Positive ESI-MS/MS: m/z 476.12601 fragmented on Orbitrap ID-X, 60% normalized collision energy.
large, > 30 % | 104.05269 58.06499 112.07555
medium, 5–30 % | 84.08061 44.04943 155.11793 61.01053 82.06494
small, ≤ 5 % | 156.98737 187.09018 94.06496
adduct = [M+H]+
neutral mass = 475.1189
formula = C20H30ClN3O2S3
rdbe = 7
groups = amide, tertiary amine, thioether, benzene ring, piperidine, aryl chloride
smiles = C1CN(C(=O)CSc2ccc(Cl)cc2)CCC1C(=O)NCCSSCCN(C)C
name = 6H05
